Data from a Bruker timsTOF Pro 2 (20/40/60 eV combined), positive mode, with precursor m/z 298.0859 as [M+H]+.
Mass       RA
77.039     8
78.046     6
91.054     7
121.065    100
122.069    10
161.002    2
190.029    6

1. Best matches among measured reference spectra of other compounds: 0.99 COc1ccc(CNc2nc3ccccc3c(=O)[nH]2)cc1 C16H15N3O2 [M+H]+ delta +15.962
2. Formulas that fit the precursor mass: C12H15N3O4S (+1.0 ppm), C11H13FN5O2P (-1.6 ppm), C7H10F3N7O3 (-3.7 ppm), C15H14F3NS (-4.3 ppm), C11H18Cl2FN3O (-8.3 ppm); 46 CHNOPSFCl formulas within 10 ppm
3. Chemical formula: C12H15N3O4S
4. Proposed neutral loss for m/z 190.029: C7H8O
5. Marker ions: 121.065 = methoxybenzyl, 91.054 = benzyl/tropylium, 77.039 = phenyl
6. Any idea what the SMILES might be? COc1ccc(CNS(=O)(=O)c2c(N)noc2C)cc1
